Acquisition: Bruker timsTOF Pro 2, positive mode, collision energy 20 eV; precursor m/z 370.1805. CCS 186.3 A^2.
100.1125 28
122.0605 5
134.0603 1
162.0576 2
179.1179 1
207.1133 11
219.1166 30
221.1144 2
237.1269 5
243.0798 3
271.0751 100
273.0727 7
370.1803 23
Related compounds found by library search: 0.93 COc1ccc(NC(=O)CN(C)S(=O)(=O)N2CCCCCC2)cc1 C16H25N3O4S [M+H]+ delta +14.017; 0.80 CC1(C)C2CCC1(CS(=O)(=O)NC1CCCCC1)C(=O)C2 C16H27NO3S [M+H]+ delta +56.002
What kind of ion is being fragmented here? [M+H]+
Computed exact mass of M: 369.1722
Candidate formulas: C17H33ClFNS2 (+1.4 ppm), C22H24FNO3 (-2.2 ppm), C17H27N3O4S (+2.7 ppm), C20H24ClN5 (+3.3 ppm), C21H19N7 (+8.2 ppm); 61 CHNOPSFCl formulas within 10 ppm
Neutral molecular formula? C17H27N3O4S
Which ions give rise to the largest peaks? 271.0751 C11H15N2O4S+; 207.1133 C11H15N2O2+; 122.0605 C7H8NO+; 100.1125 C6H14N+
Proposed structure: CCN(CC(=O)Nc1ccc(OC)cc1)S(=O)(=O)N1CCCCCC1
